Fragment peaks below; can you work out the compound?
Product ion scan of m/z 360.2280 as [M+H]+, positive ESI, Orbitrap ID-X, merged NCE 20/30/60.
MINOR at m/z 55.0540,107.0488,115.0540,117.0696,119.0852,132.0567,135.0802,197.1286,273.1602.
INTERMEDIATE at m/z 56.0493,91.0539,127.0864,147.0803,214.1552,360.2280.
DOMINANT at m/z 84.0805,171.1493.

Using [M+H]+, the arithmetic 360.2280 - 1.0073 gives 359.2207 Da for M.
How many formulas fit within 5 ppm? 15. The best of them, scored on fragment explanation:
C20H29N3O3 -0.5 ppm, 100%
C13H29N9OS -2.4 ppm, 100%
C14H30N7O2P +2.4 ppm, 100%
C13H26FN9O2 +3.8 ppm, 100%
Parsimony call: C20H29N3O3 (-0.5 ppm, RDBE 8) beats C13H29N9OS, which covers the fragments equally but needs more heteroatom kinds.
Fragment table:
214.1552 C10H20N3O2+, loss of C10H10O
171.1493 C9H19N2O+, loss of C11H11NO2
147.0803 C10H11O+, loss of C10H19N3O2
127.0864 C6H11N2O+, loss of C14H19NO2
91.0539 C7H7+, loss of C13H23N3O3; benzyl/tropylium
84.0805 C5H10N+, loss of C15H20N2O3
56.0493 C3H6N+, loss of C17H24N2O3
Explained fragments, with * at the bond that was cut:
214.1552 *NC(=O)N1CCCC1CN1CCOCC1
171.1493 *N1CCCC1CN1CCOCC1
147.0803 *C1CCc2c(OC)cccc21
127.0864 *CC1CCCN1C(=O)N*
The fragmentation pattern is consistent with COc1cccc2c1CCC2NC(=O)N1CCCC1CN1CCOCC1, formula C20H29N3O3.
